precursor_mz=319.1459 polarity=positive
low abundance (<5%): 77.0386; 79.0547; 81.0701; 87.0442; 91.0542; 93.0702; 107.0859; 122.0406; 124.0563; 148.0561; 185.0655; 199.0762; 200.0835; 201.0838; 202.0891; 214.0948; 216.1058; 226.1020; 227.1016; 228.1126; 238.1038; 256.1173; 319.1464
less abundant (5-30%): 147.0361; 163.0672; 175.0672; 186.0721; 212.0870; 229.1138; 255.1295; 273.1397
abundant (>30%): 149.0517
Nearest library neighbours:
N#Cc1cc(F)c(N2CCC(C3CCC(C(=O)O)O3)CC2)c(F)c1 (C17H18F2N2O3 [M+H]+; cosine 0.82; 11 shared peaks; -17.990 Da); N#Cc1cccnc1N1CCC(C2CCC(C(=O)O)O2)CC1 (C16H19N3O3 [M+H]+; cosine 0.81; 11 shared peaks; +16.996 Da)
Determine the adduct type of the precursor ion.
[M+H]+
MolecularFormula:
C17H19FN2O3
MS2 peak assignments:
273.1397 C16H18FN2O+, 255.1295 C16H16FN2+, 212.0870 C14H11FN+, 186.0721 C12H9FN+, 175.0672 C10H8FN2+, 163.0672 C9H8FN2+, 149.0517 C8H6FN2+, 147.0361 C8H4FN2+
What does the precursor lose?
CH2O2 (formic acid (or H2O + CO)) to 273.1397
Proposed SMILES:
N#Cc1c(F)cccc1N1CCC(C2CCC(C(=O)O)O2)CC1
Which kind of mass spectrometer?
Bruker timsTOF Pro 2
Collision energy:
40 eV
CCS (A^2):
163.6
